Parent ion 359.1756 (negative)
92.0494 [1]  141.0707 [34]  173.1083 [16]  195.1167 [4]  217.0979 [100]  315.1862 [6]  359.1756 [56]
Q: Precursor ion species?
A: [M-H]-
Q: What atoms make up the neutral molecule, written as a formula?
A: C23H24N2O2
Q: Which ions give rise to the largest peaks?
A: 315.1862 C22H23N2-, 217.0979 C12H13N2O2-, 195.1167 C15H15-, 173.1083 C11H13N2-, 141.0707 C11H9-
Q: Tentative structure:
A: C(=O)(O)c1cccnc1CN1CCCC1(C)Cc1cccc2ccccc12
Q: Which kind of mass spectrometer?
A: Bruker timsTOF Pro 2
Q: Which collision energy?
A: stepped 20/40/60 eV
Q: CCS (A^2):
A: 200.1
